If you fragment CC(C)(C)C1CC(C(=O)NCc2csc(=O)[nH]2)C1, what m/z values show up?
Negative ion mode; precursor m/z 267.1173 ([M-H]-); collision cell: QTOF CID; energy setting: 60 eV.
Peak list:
99.9864 55
154.1235 100
CCS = 185.8
